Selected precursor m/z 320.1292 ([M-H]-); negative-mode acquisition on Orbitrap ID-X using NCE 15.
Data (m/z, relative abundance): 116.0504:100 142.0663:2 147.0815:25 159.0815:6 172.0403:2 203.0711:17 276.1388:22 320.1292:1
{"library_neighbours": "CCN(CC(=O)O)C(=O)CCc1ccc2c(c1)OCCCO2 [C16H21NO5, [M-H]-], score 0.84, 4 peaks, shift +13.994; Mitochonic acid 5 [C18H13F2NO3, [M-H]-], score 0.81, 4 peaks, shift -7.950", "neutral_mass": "321.1365", "formula": "C20H19NO3", "smiles": "Cc1ccc(C(=O)CC(C(=O)O)c2c[nH]c3ccccc23)c(C)c1", "name": "Auxinole"}
